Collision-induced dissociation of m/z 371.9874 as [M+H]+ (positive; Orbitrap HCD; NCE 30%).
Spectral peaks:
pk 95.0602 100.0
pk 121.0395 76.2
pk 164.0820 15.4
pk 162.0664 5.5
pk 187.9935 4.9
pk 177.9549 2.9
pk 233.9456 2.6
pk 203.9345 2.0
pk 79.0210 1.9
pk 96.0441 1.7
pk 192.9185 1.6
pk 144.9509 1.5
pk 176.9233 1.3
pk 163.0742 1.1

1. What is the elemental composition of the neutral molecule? C13H10ClN3O4S2
2. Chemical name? Lornoxicam
3. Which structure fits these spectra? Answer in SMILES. CN1C(C(=O)Nc2ccccn2)=C(O)c2sc(Cl)cc2S1(=O)=O
